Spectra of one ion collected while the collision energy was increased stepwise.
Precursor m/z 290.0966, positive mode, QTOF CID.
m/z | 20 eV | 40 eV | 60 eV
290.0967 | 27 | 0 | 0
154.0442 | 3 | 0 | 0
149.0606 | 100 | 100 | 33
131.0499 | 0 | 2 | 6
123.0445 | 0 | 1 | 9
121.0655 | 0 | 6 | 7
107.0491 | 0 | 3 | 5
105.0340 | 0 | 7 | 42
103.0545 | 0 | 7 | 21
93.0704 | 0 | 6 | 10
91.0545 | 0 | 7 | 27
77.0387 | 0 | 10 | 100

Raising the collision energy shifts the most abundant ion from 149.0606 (C9H9O2+) to 77.0387 (C6H5+).
adduct: [M+H]+
fragments: 149.0606 C9H9O2+, 105.0340 C7H5O+, 103.0545 C8H7+, 91.0545 C7H7+, 77.0387 C6H5+
formula: C14H15N3O2S
smiles: c1cc(CNc2nc(C3CC3)ns2)c2c(c1)OCCO2
name: 3-cyclopropyl-N-[(2,3-dihydro-1,4-benzodioxin-5-yl)methyl]-1,2,4-thiadiazol-5-amine
